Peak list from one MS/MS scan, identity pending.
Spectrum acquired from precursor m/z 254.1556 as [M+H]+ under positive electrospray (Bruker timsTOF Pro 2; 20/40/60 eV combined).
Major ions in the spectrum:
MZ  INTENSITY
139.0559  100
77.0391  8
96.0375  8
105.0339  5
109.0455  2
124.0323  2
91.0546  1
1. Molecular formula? C14H20FNO2
2. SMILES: COc1ccc(CNC2CCCCC2O)cc1F
3. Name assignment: 2-{[(3-fluoro-4-methoxyphenyl)methyl]amino}cyclohexan-1-ol
